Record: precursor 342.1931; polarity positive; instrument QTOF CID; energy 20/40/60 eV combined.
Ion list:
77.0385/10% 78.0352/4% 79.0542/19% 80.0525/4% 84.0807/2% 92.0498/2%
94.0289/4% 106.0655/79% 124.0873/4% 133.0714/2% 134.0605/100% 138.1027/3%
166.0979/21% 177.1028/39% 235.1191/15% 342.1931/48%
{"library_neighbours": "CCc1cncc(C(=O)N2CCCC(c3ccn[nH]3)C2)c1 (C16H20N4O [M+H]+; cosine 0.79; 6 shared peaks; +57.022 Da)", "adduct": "[M+H]+", "candidate_formulas": "C18H23N5O2 (+1.9 ppm), C12H25F2N5O4 (-4.8 ppm), C15H27N5O2S (-8.0 ppm), C18H28FNO2S (+9.8 ppm); 33 CHNOPSFCl formulas within 10 ppm", "formula": "C18H23N5O2", "rdbe": "10", "smiles": "CN(C)c1nccc(C2CN(C(=O)c3cccn3C3CC3)CCO2)n1"}
